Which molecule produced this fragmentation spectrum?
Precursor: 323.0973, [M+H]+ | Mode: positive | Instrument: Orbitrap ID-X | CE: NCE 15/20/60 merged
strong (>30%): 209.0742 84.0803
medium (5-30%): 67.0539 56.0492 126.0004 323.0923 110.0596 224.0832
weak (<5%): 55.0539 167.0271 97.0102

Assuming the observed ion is [M+H]+, M is 323.0973 - 1.0073 = 322.0900 Da.
Of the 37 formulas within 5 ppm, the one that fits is C14H15FN4O2S (+0.2 ppm, RDBE 9).
With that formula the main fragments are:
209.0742 C10H13N2OS+, loss of C4H3FN2O
126.0004 C5H4NOS+, loss of C9H12FN3O
84.0803 C5H10N+, loss of C9H6FN3O2S; tetrahydropyridinium (piperidine type)
67.0539 C5H7+, loss of C9H9FN4O2S
56.0492 C3H6N+, loss of C11H10FN3O2S
Fragment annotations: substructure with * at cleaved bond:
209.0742 *C1CCCN(C(=O)Nc2cccs2)C1
126.0004 *C(=O)Nc1cccs1
84.0803 *C1CCCN(*)C1
Structure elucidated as O=C(Nc1cccs1)N1CCCC(Oc2ncc(F)cn2)C1; its formula is C14H15FN4O2S.
